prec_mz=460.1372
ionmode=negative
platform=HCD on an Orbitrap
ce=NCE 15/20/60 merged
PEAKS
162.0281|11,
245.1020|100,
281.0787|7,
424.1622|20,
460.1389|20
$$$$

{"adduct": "[M+Cl]-", "precursor_ion": "C19H22ClF3N5O3-", "fragments": "424.1622 C19H21F3N5O3-; 245.1020 C10H12F3N4-; 162.0281 C5H3F3N3-", "formula": "C19H22F3N5O3", "smiles": "COc1ccc(NC(=O)N2CCC(Nc3cc(C(F)(F)F)ncn3)CC2)cc1OC"}
